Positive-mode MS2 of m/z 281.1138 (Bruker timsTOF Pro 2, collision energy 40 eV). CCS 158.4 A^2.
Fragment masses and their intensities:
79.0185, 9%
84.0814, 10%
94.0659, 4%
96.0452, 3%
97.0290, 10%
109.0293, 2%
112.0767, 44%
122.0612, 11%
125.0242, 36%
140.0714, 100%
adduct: [M+H]+
formula: C13H16N2O5
groups: carboxylic acid; amide; lactam; furan
smiles: C1(C(=O)NCc2ccc(C(=O)O)o2)CCN(C)C(=O)C1
